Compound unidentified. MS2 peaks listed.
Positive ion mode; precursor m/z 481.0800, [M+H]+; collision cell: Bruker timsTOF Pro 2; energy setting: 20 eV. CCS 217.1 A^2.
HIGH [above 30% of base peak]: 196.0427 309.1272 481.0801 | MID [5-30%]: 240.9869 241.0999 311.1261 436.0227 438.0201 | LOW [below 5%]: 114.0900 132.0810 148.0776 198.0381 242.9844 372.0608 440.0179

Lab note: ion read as [M+H]+, so M = 481.0800 - 1.0073 = 480.0727 Da.
The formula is C21H25BrN2O4S (+1.8 ppm, RDBE 10).
So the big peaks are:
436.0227 C19H19BrNO4S+, loss of dimethylamine or ethylamine (C2H7N)
309.1272 C15H21N2O3S+, loss of C6H5BrO
241.0999 C11H17N2O2S+, loss of C10H9BrO2
240.9869 C10H10BrO2+, loss of C11H16N2O2S
196.0427 C9H10NO2S+, loss of C12H16BrNO2
132.0810 C9H10N+, loss of C12H16BrNO4S
Proposed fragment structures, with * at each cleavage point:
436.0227 *S(=O)(=O)c1ccc2c(c1)CCCN2C(=O)CCCOc1ccc(Br)cc1
309.1272 *CCCC(=O)N1CCCc2cc(S(=O)(=O)N(C)C)ccc21
241.0999 *N1CCCc2cc(S(=O)(=O)N(C)C)ccc21
240.9869 *C(=O)CCCOc1ccc(Br)cc1
Correct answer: c1cc(Br)ccc1OCCCC(=O)N1CCCc2cc(S(=O)(=O)N(C)C)ccc21 with formula C21H25BrN2O4S
